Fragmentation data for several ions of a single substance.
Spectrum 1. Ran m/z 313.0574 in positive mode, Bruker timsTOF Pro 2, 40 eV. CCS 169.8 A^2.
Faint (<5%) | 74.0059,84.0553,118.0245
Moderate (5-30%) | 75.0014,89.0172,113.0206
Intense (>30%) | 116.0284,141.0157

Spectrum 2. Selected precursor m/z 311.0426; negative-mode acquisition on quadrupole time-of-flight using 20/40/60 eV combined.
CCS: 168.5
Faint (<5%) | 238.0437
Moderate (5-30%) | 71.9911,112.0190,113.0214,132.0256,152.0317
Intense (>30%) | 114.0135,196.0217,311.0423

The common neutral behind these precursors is 312.0501 from 313.0574 as [M+H]+, 312.0499 from 311.0426 as [M-H]-.
Formula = C12H10F2N4O2S
Fragments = from the [M-H]- precursor, 196.0217 C9H4F2NO2-; 152.0317 C8H4F2N-; 132.0256 C8H3FN-; 114.0135 C3H4N3S-; 113.0214 C6H3F2-
Smiles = Fc1cc(F)cc(C(=O)NCC(=O)Nc2nc(C)ns2)c1
